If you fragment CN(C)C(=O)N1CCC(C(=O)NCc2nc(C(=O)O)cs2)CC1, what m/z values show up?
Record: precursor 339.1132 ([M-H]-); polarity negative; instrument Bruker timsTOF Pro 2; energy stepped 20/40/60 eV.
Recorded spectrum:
dominant (over 30%): [113.016, 295.124]
intermediate (5 to 30%): [184.099]
